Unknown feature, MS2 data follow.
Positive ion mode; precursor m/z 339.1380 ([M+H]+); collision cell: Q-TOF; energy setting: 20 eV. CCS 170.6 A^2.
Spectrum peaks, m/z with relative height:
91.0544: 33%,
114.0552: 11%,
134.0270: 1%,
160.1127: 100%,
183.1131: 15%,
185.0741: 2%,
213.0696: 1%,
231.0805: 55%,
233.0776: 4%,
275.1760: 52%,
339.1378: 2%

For [M+H]+ the neutral molecule weighs 339.1380 - 1.0073 = 338.1307.
10 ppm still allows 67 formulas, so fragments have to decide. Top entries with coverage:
C15H20FN4O2P -0.2 ppm, 81%
C14H16F2N6O2 +1.3 ppm, 81%
C16H22N2O4S +2.1 ppm, 98%
C12H21F2N4O3P -3.6 ppm, 81%
C10H23N6O3PS +5.1 ppm, 98%
Fragment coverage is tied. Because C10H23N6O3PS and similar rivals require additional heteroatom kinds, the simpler C16H22N2O4S is chosen (+2.1 ppm; RDBE 7).
Fragment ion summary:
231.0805 C9H15N2O3S+, loss of C7H8O
183.1131 C9H15N2O2+, loss of C7H8O2S
114.0552 C5H8NO2+, loss of C11H15NO2S
91.0544 C7H7+, loss of C9H16N2O4S; benzyl/tropylium
Cleavage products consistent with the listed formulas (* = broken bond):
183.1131 *N1CCCC1C(=O)N1CCOCC1
114.0552 *C(=O)N1CCOCC1
91.0544 *Cc1ccccc1
Candidate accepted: O=C(C1CCCN1S(=O)(=O)Cc1ccccc1)N1CCOCC1, C16H22N2O4S.
